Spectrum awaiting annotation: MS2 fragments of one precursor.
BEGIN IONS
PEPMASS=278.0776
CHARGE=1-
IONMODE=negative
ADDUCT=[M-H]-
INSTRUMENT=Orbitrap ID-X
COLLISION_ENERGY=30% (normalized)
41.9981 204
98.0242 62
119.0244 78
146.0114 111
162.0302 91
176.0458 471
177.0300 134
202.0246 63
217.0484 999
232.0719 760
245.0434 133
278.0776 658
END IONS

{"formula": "C12H13N3O5", "smiles": "Cc1noc2ncc(C(=O)NCC(C)(O)C(=O)O)cc12"}
